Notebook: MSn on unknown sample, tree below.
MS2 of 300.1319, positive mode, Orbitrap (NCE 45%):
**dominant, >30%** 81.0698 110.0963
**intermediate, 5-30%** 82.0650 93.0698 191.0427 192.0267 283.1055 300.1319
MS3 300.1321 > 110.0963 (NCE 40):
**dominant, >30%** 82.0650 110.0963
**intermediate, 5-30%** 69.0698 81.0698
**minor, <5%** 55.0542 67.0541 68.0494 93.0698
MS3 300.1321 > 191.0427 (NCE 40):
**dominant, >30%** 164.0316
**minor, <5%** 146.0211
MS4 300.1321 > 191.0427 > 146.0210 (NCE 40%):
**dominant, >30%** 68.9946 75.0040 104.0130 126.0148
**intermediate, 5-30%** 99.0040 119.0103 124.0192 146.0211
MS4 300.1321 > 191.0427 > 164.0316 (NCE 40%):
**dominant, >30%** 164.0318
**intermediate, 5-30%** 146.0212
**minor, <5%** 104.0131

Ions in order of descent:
C14H17F3N3O+ -(C7H5F3N2O)-> C7H12N+
C14H17F3N3O+ -(C7H11N)-> C7H6F3N2O+ -(CH3NO)-> C6H3F3N+
C14H17F3N3O+ -(C7H11N)-> C7H6F3N2O+ -(CHN)-> C6H5F3NO+
- Fragmented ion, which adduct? [M+H]+
- Best-fit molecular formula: C14H16F3N3O
- Which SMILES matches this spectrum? O=C(NC12CCCC1NCC2)c1cc(C(F)(F)F)ccn1
